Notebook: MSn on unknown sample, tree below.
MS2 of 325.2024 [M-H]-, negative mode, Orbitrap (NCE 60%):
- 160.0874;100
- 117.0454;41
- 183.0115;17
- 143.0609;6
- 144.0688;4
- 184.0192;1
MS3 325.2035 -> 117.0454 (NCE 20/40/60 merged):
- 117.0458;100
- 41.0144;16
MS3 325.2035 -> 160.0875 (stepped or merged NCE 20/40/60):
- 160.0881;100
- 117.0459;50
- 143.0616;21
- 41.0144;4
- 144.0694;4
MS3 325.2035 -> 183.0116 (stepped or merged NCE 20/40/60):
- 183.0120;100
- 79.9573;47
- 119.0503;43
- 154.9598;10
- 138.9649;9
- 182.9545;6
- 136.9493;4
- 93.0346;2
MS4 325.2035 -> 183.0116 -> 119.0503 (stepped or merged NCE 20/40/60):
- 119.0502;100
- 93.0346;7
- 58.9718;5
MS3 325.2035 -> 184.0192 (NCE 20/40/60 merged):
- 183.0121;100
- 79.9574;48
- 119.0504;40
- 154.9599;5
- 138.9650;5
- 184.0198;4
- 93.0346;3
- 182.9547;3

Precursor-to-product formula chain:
C19H25N4O- -(C12H20N2O)-> C7H5N2-
C19H25N4O- -(C10H15NO)-> C9H10N3-
{"formula": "C19H26N4O", "smiles": "[nH]1c(C(C)NC(=O)NC2CCC3CCCC3C2)nc2ccccc12"}
